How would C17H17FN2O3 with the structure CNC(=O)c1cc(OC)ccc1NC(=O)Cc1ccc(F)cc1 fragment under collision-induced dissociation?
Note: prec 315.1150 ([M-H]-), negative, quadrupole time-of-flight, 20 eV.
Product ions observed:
109.0450,32 "C7H6F-" | 135.0248,202 "C8H4FO-" | 164.0591,307 "C8H8N2O2-" | 179.0826,1000 "C9H11N2O2-" | 190.0377,79 "C9H6N2O3-" | 205.0615,231 "C10H9N2O3-" | 282.0802,24 "C16H11FN2O2-" | 297.1042,39 "C17H14FN2O2-" | 315.1150,154 "C17H16FN2O3-"
Collision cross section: 186.5
